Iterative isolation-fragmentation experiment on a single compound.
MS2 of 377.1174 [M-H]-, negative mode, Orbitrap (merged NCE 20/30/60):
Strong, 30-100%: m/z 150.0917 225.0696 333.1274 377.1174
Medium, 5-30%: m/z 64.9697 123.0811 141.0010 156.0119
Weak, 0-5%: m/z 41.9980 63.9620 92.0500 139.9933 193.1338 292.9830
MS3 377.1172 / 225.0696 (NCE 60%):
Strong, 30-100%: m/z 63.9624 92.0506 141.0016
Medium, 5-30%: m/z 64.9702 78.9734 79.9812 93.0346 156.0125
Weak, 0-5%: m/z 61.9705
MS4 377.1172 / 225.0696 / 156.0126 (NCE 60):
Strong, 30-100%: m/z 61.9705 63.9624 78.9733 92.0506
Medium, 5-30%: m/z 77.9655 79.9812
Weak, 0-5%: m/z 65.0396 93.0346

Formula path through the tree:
C18H21N2O5S-, minus C8H8O3 gives C10H13N2O2S-, minus C4H7N gives C6H6NO2S-
{"formula": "C18H22N2O5S", "smiles": "CC1=C(C(=O)N2CCN(S(=O)(=O)c3ccc(C(=O)O)cc3)CC2)CCC1"}
